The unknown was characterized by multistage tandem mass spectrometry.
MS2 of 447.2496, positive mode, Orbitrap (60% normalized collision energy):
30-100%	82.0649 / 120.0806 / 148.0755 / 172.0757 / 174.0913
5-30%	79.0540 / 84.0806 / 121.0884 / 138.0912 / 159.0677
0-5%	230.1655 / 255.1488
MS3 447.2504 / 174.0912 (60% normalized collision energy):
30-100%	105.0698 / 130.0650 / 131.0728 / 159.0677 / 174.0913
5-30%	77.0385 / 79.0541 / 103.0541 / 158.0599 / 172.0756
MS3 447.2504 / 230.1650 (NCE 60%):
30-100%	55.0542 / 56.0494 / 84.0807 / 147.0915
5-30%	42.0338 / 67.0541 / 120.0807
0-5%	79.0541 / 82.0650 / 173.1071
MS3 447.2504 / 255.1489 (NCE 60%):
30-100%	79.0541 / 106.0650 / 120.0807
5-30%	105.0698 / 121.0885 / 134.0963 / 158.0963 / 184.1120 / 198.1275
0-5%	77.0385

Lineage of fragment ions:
C25H31N6O2+, minus C14H19N5O gives C11H12NO+
C25H31N6O2+, minus C11H11N3O2 gives C14H20N3+
Q: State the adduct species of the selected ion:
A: [M+H]+
Q: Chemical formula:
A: C25H30N6O2
Q: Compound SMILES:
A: Cc1ccc(-n2cc(C(=O)N3CCC(NC(=O)c4cccc(N(C)C)c4)CC3)nn2)cc1C
